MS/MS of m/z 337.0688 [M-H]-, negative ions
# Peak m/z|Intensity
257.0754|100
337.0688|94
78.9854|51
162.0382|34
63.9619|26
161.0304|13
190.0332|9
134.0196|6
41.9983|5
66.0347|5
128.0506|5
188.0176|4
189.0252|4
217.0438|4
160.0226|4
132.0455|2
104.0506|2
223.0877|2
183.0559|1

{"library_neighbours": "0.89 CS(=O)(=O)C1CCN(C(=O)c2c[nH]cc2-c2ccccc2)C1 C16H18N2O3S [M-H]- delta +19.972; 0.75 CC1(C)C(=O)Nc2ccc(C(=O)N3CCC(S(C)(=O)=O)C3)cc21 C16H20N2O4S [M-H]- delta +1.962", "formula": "C15H18N2O3S2", "fragments": "257.0754 C14H13N2OS-; 190.0332 C10H8NOS-; 162.0382 C9H8NS-; 161.0304 C9H7NS-; 78.9854 CH3O2S-; 66.0347 C4H4N-; 63.9619 O2S-; 41.9983 CNO-", "diagnostic_ions": "41.9983 = cyanate", "rdbe": "8", "smiles": "c1(C(=O)N2CCC(S(C)(=O)=O)C2)c[nH]cc1-c1ccc(C)s1", "instrument": "Orbitrap ID-X, MSn scans merged into one pseudo-MS2", "collision_energy": "NCE 20/40/45/60 merged"}
